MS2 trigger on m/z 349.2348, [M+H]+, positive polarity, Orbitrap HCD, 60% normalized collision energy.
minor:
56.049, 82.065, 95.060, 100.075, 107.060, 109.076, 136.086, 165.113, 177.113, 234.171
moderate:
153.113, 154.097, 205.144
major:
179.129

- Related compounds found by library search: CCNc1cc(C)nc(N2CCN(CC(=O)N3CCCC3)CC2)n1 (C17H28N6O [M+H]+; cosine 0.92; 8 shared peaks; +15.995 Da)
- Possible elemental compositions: C17H28N6O2 (+0.4 ppm), C17H36N2OS2 (+1.8 ppm), C14H29FN6O3 (-2.9 ppm), C22H30F2O (+3.0 ppm), C16H33ClN4O2 (-4.8 ppm); 11 CHNOPSFCl formulas within 5 ppm
- What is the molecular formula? C17H28N6O2
- Determine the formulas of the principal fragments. 205.144 C11H17N4+, 179.129 C9H15N4+, 154.097 C7H12N3O+, 153.113 C7H13N4+, 100.075 C5H10NO+
- Annotated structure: Cc1cc(N(C)C)nc(N2CCN(CC(=O)N3CCOCC3)CC2)n1
- Which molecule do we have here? 2-{4-[4-(dimethylamino)-6-methylpyrimidin-2-yl]piperazin-1-yl}-1-(morpholin-4-yl)ethan-1-one
